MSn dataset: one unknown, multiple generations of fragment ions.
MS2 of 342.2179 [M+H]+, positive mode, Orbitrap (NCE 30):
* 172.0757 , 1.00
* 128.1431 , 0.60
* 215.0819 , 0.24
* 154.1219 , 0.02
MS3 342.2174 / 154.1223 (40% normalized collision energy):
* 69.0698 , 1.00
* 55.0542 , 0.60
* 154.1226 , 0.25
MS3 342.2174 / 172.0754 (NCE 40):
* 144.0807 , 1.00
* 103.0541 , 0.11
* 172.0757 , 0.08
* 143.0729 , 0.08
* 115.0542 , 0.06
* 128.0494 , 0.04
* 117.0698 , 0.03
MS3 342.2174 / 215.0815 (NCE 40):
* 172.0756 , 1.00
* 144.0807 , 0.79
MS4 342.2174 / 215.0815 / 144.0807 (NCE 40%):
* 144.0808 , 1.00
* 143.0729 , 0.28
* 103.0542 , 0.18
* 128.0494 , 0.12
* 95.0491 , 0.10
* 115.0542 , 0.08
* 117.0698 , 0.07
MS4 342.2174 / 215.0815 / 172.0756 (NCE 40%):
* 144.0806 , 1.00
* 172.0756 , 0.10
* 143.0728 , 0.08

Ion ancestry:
C20H28N3O2+, minus C11H12N2O gives C9H16NO+
C20H28N3O2+, minus C9H18N2O gives C11H10NO+
C20H28N3O2+, minus C8H17N gives C12H11N2O2+, minus C2HNO2 gives C10H10N+
C20H28N3O2+, minus C8H17N gives C12H11N2O2+, minus CHNO gives C11H10NO+
Formula	C20H27N3O2
Smiles	N1(C(=O)NCc2cc3ccccc3n(C)c2=O)CCCC(C(C)C)C1
